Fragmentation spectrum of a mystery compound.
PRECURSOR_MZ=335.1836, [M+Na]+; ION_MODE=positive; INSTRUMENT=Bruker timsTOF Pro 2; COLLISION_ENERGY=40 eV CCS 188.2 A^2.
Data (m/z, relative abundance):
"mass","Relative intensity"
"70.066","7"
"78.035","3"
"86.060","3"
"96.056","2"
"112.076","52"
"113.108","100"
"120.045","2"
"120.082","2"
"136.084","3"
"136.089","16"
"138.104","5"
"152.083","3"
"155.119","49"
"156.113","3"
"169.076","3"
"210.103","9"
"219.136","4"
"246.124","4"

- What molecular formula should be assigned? C18H24N4O
- Structure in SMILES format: CC(c1ccccc1)N1CCC(NC(=O)C(C)n2ccnc2)C1
